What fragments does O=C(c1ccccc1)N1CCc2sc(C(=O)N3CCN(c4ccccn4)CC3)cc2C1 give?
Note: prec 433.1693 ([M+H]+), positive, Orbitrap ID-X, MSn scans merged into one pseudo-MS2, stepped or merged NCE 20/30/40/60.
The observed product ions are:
# intense, 30-100%
105.033 [C7H5O+],270.058 [C15H12NO2S+]
# moderate, 5-30%
51.023 [C4H3+],65.038,77.038 [C6H5+],95.049,109.011 [C6H5S+],137.005 [C7H5OS+],190.097 [C10H12N3O+],433.169 [C24H25N4O2S+]
# faint, 0-5%
96.044 [C5H6NO+],241.032 [C14H9O2S+]
